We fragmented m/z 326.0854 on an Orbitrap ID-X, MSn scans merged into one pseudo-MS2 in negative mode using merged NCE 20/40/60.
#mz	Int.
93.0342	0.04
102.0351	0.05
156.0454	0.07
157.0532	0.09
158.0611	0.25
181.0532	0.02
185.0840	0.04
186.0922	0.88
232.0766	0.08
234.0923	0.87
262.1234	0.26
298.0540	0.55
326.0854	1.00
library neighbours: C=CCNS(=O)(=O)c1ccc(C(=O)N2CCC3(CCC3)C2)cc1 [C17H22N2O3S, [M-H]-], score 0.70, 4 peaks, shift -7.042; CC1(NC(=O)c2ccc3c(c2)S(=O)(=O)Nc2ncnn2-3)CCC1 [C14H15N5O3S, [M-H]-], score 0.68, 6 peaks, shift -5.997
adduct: [M-H]-
candidate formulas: C18H17NO3S (-0.7 ppm), C9H19FN5O3PS (-1.1 ppm), C6H17F4N7S2 (+1.2 ppm), C13H24Cl2NO2P (+1.5 ppm); 32 CHNOPSFCl formulas within 5 ppm
formula: C18H17NO3S
fragments: 298.0540 C16H12NO3S-, 186.0922 C12H12NO-, 185.0840 C12H11NO-, 158.0611 C10H8NO-, 157.0532 C10H7NO-, 156.0454 C10H6NO-, 102.0351 C7H4N-
neutral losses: C2H4 (ethylene) to 298.0540
smiles: c1ccc(S(=O)(=O)Nc2ccc3oc4c(c3c2)CCCC4)cc1
